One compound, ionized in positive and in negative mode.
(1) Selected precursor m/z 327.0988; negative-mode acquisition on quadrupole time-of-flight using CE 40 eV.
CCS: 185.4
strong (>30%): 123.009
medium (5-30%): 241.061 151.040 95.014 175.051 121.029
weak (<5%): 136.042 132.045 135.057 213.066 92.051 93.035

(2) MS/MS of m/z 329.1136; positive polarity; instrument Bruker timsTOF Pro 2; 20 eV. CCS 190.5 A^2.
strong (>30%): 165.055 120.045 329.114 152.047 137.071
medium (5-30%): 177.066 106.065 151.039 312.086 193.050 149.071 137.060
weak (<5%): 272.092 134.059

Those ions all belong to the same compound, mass 328.1061 from 327.0988 as [M-H]-; 328.1063 from 329.1136 as [M+H]+.
- Top-ranked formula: C17H16N2O5
- Key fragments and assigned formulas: from the [M+H]+ precursor, 177.066 C9H9N2O2+, 165.055 C9H9O3+, 152.047 C8H8O3+, 137.071 C7H9N2O+, 120.045 C7H6NO+
- Molecular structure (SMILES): NC(=O)c1ccc(NC(=O)COc2ccc3c(c2)OCCO3)cc1
